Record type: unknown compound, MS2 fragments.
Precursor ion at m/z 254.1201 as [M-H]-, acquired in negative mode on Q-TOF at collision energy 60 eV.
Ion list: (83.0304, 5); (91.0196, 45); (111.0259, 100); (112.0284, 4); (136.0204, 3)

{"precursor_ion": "C13H17FNO3-", "formula": "C13H18FNO3", "rdbe": "5", "smiles": "CC(C)C(C)(O)CNC(=O)c1cc(F)ccc1O"}
